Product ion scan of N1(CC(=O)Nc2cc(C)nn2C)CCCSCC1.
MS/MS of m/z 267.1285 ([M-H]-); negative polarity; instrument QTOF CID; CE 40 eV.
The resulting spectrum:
|m/z (Th)|Abund|annotation|
|:-:|:-:|:-:|
|110.072|100.0|C5H8N3-|
|95.049|44.1|C6H7O-|
|195.126|13.2|C9H15N4O-|
|108.057|11.8|C5H6N3-|
|150.068|11.3|C7H8N3O-|
|193.109|8.2|C9H13N4O-|
|82.030|8.2|C4H4NO-|
|179.093|6.4|C8H11N4O-|
Collision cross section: 167.7
